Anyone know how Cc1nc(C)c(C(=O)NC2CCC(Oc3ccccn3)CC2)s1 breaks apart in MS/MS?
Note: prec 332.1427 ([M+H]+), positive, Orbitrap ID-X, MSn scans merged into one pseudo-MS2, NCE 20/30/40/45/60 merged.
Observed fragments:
strong (>30%): 70.9949 81.0698 112.0215 140.0164 237.1057
medium (5-30%): 44.9793 73.0105 79.0541 114.0371 157.0429 247.0899 332.1427
weak (<5%): 53.0385 96.0442 191.0636 205.0794 219.0587
